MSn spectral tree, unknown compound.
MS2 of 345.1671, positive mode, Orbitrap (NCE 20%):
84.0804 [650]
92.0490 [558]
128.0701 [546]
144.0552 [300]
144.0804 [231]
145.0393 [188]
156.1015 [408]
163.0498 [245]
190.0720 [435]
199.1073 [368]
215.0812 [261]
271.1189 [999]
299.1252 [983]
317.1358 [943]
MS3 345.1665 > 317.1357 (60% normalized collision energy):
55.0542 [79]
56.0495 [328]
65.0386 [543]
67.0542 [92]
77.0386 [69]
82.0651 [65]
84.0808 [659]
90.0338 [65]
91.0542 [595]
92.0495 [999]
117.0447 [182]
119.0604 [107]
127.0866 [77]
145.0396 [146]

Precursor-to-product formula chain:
C16H21N6O3+ -(C2H4)-> C14H17N6O3+
Question: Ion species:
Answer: [M+H]+
Question: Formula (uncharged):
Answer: C16H20N6O3
Question: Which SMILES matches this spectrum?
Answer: CCOC(=O)N1CCC(NC(=O)c2nnn(-c3ccccc3)n2)CC1
